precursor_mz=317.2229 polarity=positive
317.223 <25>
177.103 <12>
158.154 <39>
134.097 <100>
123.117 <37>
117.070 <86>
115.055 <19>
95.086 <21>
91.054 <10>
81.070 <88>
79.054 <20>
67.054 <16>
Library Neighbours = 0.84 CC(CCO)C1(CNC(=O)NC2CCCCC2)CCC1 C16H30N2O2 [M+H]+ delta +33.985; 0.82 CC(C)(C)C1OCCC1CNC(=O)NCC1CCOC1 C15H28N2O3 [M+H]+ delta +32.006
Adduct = [M+H]+
Neutral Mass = 316.2151
Candidate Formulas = C19H28N2O2 (+1.7 ppm), C16H29FN2O3 (-1.9 ppm), C17H33O3P (-3.5 ppm), C18H33ClO2 (-4.1 ppm), C14H29ClN6 (+4.4 ppm); 12 CHNOPSFCl formulas within 10 ppm
Formula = C19H28N2O2
Fragments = 158.154 C9H20NO+; 134.097 C9H12N+; 123.117 C9H15+; 117.070 C9H9+; 115.055 C9H7+; 95.086 C7H11+; 81.070 C6H9+; 79.054 C6H7+
Diagnostic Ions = 91.054 = benzyl/tropylium
Rdbe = 7
Smiles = CC(CCO)C1(CNC(=O)NC2Cc3ccccc3C2)CCC1
Instrument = Bruker timsTOF Pro 2
Collision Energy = 20/40/60 eV combined
Ccs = 175.8
